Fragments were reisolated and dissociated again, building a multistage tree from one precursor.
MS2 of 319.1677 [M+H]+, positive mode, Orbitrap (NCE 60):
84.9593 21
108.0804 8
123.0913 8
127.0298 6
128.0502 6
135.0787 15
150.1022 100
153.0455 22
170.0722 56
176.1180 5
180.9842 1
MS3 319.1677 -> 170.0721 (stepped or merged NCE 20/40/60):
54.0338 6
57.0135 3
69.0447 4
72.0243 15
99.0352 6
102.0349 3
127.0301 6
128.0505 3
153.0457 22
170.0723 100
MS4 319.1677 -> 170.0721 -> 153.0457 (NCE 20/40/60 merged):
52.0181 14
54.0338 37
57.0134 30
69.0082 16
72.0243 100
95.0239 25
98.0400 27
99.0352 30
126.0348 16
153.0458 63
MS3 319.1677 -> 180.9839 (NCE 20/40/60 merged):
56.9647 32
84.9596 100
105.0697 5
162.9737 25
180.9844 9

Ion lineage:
C15H20FN6O+ -(C8H11N3)-> C7H9FN3O+ -(H3N)-> C7H6FN2O+
Q: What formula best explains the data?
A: C15H19FN6O
Q: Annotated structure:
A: [nH]1c(N2CCN(c3ncc(CC)cn3)CC2)nc(C)c(F)c1=O
